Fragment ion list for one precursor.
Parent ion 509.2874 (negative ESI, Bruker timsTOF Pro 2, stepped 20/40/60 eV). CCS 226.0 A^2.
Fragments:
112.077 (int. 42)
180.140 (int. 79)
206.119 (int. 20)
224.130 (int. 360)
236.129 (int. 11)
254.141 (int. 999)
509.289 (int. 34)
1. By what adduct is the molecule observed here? [2M-H]-
2. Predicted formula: C13H21NO4
3. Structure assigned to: rac-(1R,5R,6S)-6-(3-hydroxy-2,2-dimethylpropanamido)bicyclo[3.2.0]heptane-3-carboxylic acid
4. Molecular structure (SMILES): C1C(C(=O)O)CC2C1CC2NC(=O)C(C)(C)CO
